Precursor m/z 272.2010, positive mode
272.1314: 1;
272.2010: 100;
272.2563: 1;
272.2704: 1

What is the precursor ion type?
[M+H]+
Q: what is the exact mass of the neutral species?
271.1936
Possible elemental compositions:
C18H25NO (+0.4 ppm), C8H23F2N7O (+1.9 ppm), C15H26FNO2 (-3.8 ppm)
So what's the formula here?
C18H25NO
Identify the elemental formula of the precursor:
C18H26NO+
Instrument:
Orbitrap ID-X
Energy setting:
NCE 20
